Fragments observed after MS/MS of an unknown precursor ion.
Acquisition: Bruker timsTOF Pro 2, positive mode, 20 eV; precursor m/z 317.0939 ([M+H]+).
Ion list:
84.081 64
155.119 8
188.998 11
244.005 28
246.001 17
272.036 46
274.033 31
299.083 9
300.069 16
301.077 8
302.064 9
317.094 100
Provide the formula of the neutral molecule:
C13H18Cl2N4O
SMILES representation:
CCN1CCC1C(=O)NCCNc1ncc(Cl)cc1Cl
